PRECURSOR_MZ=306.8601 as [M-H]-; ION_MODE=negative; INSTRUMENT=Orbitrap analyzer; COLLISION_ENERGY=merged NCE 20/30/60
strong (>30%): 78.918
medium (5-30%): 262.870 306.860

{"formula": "C8H6Br2O3", "fragments": "262.870 C7H5Br2O-; 78.918 Br-", "diagnostic_ions": "78.918 = bromide", "class": "Benzenoids > Benzene and substituted derivatives", "smiles": "COc1c(Br)cc(C(=O)O)cc1Br", "name": "3,5-dibromo-4-methoxybenzoic acid"}
